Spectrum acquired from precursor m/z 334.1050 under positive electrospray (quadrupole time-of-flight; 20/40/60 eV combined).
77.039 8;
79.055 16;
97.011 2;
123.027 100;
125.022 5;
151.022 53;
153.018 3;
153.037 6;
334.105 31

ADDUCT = [M+H]+
NEUTRAL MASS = 333.0970
FORMULA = C16H19N3OS2
FRAGMENTS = 151.022 C8H7OS+, 123.027 C7H7S+
RDBE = 9
GROUPS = amide, piperazine, thiophene, thiazole
SMILES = Cc1csc(N2CCN(C(=O)c3sccc3C3CC3)CC2)n1
